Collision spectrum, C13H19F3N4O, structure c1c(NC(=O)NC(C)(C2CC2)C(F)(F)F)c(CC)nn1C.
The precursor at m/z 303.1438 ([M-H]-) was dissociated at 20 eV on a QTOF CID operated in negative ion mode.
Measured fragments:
# mz	intensity	ion
68.9959	0.04	CF3-
82.0662	0.07	C5H8N-
95.0249	0.05
109.0642	0.02
124.0876	0.90	C6H10N3-
150.0669	1.00	C7H8N3O-
166.0980	0.04
233.1408	0.73	C12H17N4O-
303.1440	0.61	C13H18F3N4O-
Collision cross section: 170.7
